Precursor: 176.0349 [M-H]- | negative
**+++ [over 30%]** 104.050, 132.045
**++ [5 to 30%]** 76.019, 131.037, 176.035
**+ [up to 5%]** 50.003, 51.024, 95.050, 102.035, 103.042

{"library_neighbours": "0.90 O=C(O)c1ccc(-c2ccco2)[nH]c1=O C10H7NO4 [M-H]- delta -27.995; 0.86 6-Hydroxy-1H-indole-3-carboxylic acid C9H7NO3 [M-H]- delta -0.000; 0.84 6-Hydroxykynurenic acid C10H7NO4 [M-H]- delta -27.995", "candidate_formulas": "C7H9F2NS (-1.1 ppm), C9H7NO3 (-2.4 ppm), C4H8ClN5O (+2.5 ppm)", "formula": "C9H7NO3", "fragments": "132.045 C8H6NO-; 131.037 C8H5NO-; 104.050 C7H6N-", "smiles": "O=C(O)c1ccc(-c2ccco2)[nH]1", "instrument": "Orbitrap ID-X", "collision_energy": "NCE 20/30/60 merged"}
